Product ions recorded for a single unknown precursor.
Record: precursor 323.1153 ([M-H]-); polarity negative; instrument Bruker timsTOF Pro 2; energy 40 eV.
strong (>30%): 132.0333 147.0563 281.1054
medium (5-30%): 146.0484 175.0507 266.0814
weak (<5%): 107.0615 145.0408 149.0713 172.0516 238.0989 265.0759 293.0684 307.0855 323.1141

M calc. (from [M-H]-): 323.1153 + 1.0073 = 324.1226 Da
Mass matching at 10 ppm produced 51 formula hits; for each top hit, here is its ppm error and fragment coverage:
C17H16N4O3 +1.0 ppm, 100%
C10H16N10OS -1.1 ppm, 100%
C14H17FN4O4 -2.5 ppm, 100%
C12H17ClN8O +3.7 ppm, 100%
C15H21N2O4P -4.1 ppm, 100%
Tie-break: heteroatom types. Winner C17H16N4O3 (+1.0 ppm, RDBE 12); runner-up C10H16N10OS needs more element kinds.
Working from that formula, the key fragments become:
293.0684 C15H9N4O3-, loss of C2H6
281.1054 C15H13N4O2-, loss of ketene (C2H2O)
175.0507 C9H7N2O2-, loss of C8H8N2O
149.0713 C8H9N2O-, loss of C9H6N2O2
147.0563 C8H7N2O-, loss of C9H8N2O2
146.0484 C8H6N2O-, loss of C9H9N2O2
132.0333 C7H4N2O-, loss of C10H11N2O2
107.0615 C6H7N2-, loss of C11H8N2O3
For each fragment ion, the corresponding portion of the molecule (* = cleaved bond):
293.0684 *C(=O)Nc1cccc(NC(=O)c2ccc3c(c2)[nH]c(=O)n3*)c1
281.1054 *Nc1cccc(NC(=O)c2ccc3c(c2)[nH]c(=O)n3C)c1
175.0507 *C(=O)c1ccc2c(c1)[nH]c(=O)n2C
149.0713 *Nc1cccc(NC(C)=O)c1
Top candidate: N-(3-acetamidophenyl)-1-methyl-2-oxo-2,3-dihydro-1H-1,3-benzodiazole-5-carboxamide, C17H16N4O3, SMILES CC(=O)Nc1cccc(NC(=O)c2ccc3c(c2)[nH]c(=O)n3C)c1
